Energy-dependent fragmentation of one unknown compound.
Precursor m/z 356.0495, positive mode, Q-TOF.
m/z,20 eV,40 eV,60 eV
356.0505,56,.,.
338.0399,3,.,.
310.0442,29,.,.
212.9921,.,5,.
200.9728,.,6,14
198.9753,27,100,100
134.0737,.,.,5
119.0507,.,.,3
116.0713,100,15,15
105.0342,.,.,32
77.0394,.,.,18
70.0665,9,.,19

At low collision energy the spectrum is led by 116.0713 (C5H10NO2+); at high energy, 198.9753 (C8H8BrO+) takes over.
ADDUCT: [M+H]+
FRAGMENTS: 310.0442 C14H17BrNO2+, 198.9753 C8H8BrO+, 116.0713 C5H10NO2+, 105.0342 C7H5O+, 77.0394 C6H5+, 70.0665 C4H8N+
FORMULA: C15H18BrNO4
SMILES: COc1ccc(CCC(=O)N2CCCC2C(=O)O)cc1Br
